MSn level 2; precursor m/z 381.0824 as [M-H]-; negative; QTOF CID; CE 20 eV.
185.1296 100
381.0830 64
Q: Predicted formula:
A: C17H23BrN2O3
Q: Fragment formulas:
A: 185.1296 C9H17N2O2-
Q: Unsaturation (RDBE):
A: 7
Q: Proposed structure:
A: CN(CC(=O)O)C1CCCN(C(=O)Cc2ccccc2Br)CC1
